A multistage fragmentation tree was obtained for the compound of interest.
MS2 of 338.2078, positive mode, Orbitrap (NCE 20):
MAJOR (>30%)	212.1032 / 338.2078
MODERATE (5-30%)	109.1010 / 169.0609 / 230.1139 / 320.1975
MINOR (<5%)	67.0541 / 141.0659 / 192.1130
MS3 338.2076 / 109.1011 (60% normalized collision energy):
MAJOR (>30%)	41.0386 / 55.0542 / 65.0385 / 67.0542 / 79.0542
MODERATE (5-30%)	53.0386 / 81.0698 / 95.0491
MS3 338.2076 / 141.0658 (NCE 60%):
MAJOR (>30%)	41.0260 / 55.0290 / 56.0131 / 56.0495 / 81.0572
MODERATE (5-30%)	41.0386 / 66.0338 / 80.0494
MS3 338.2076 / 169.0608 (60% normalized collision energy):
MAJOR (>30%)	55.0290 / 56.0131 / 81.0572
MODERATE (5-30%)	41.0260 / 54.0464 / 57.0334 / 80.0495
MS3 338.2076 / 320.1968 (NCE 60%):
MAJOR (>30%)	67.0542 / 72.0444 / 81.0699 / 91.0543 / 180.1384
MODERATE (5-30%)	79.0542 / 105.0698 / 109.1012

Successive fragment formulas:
C17H28N3O4+, minus C9H15N3O4 gives C8H13+
C17H28N3O4+, minus C11H19NO2 gives C6H9N2O2+
C17H28N3O4+, minus C10H19NO gives C7H9N2O3+
C17H28N3O4+, minus H2O gives C17H26N3O3+
1. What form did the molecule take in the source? [M+H]+
2. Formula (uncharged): C17H27N3O4
3. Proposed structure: CCc1noc(COCC(=O)N2CCOC3(CCCCCC3)C2)n1
